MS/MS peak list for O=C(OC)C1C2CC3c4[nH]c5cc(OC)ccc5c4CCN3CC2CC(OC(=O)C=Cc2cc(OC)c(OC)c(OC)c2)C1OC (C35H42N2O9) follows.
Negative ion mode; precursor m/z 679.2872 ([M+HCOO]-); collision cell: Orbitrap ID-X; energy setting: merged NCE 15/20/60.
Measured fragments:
119.0135: 30
134.0369: 27 <C8H6O2->
147.0084: 62
163.0397: 27 <C9H7O3->
190.0266: 42
237.0757: 76 <C12H13O5->
633.2791: 100 <C35H41N2O9->
